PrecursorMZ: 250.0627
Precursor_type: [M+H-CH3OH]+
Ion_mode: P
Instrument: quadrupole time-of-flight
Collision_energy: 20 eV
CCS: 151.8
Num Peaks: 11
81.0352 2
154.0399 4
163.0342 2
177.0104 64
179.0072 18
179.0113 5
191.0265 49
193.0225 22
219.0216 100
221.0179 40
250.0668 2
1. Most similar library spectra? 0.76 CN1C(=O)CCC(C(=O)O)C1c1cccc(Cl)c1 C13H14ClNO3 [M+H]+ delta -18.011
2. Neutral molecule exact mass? 281.0819
3. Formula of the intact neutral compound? C14H16ClNO3
4. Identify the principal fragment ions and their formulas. 219.0216 C12H8ClO2+, 191.0265 C11H8ClO+, 177.0104 C10H6ClO+
5. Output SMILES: c1c(Cl)cccc1C1C(C(=O)OC)CCC(=O)N1C
